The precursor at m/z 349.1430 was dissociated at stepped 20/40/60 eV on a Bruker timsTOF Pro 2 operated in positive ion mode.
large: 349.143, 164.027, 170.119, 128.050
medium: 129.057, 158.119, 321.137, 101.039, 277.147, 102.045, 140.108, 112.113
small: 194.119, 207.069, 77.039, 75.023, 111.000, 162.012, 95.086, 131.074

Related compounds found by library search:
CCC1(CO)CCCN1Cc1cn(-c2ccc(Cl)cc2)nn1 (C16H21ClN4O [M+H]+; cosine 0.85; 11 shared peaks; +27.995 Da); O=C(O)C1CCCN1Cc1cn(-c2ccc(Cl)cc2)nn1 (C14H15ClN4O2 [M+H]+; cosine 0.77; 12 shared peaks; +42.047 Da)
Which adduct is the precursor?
[M+H]+
Calc. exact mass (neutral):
348.1353
So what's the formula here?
C17H21ClN4O2
Diagnostic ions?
77.039 = phenyl
Structure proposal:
CC1CCC(C(=O)O)C(C)N1Cc1cn(-c2ccc(Cl)cc2)nn1
